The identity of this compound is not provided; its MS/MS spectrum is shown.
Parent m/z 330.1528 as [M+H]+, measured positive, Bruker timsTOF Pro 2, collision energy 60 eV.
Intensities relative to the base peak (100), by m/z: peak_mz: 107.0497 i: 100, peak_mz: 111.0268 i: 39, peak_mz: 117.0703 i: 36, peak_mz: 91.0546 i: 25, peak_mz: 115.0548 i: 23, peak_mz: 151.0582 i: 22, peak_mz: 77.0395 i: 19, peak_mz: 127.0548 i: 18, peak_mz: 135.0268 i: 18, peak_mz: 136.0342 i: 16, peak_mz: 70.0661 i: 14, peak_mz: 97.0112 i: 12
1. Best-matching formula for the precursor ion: C19H24NO2S+
2. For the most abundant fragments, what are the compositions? 117.0703 C9H9+; 115.0548 C9H7+; 111.0268 C6H7S+; 107.0497 C7H7O+; 91.0546 C7H7+
3. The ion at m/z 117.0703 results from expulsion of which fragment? C10H15NO2S
4. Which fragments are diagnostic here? 107.0497 = hydroxybenzyl, 91.0546 = benzyl/tropylium, 77.0395 = phenyl, 70.0661 = pyrrolinium (proline/pyrrolidine immonium)
5. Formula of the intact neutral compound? C19H23NO2S
6. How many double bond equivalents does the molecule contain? 9
7. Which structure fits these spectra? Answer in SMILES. Cc1ccc(C2CCCN2C(=O)CCCc2ccc(O)cc2)s1
